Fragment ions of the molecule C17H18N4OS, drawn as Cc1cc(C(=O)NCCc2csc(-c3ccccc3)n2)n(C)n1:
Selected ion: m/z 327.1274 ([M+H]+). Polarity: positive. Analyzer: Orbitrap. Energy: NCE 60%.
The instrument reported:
123.0550; 999 C6H7N2O+
85.0103; 420
188.0528; 155 C11H10NS+
54.0336; 109 C3H4N+
44.9792; 71
104.0492; 44
42.0336; 20 C2H4N+
